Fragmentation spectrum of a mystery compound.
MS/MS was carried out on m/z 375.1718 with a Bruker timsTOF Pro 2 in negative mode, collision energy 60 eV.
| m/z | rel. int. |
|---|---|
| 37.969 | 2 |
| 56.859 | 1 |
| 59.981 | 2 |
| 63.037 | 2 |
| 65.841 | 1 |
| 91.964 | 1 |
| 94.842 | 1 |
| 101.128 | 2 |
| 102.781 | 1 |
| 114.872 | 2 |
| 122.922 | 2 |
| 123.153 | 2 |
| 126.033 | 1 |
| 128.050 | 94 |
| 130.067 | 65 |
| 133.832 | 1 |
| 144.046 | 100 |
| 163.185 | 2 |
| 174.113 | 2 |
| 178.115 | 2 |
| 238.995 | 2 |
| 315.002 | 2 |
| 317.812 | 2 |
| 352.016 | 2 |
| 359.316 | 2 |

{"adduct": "[M-H]-", "formula": "C23H24N2O3", "smiles": "O=C(C1CCCN1C(=O)c1ccccc1O)N1CC2(CCC2)c2ccccc21"}
